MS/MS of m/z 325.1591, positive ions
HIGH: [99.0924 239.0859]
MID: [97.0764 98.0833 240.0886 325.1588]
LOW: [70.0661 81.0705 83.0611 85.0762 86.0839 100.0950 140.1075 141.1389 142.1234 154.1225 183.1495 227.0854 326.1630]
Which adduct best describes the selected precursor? [M+H]+. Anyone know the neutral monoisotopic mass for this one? 324.1508. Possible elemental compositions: C9H24N8OS2 (+1.2 ppm), C16H21F5O (+1.7 ppm), C12H23F2N4O2P (-2.6 ppm), C16H24N2O3S (+3.3 ppm), C14H21FN6S (-4.4 ppm); 38 CHNOPSFCl formulas within 10 ppm. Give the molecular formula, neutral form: C16H24N2O3S. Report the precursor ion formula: C16H25N2O3S+. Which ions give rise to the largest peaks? 239.0859 C11H15N2O2S+, 142.1234 C8H16NO+, 99.0924 C5H11N2+, 97.0764 C5H9N2+, 85.0762 C4H9N2+. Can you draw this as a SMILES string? O=S(=O)(c1ccccc1)N1CCN(CCC2CCCO2)CC1. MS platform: Bruker timsTOF Pro 2. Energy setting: 40 eV. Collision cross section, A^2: 175.6.
